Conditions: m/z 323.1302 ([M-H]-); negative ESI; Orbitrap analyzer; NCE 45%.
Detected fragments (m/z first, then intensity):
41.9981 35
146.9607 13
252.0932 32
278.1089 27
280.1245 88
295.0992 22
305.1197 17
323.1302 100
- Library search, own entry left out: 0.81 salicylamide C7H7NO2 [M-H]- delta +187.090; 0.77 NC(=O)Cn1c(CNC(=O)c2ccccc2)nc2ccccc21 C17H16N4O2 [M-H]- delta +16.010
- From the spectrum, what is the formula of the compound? C18H17FN4O
- functional_groups: amide, secondary amine, benzene ring, pyrrolidine, imidazole, aryl fluoride
- Deduced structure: NC(=O)c1cccc2[nH]c(-c3ccc(C4CCCN4)cc3F)nc12
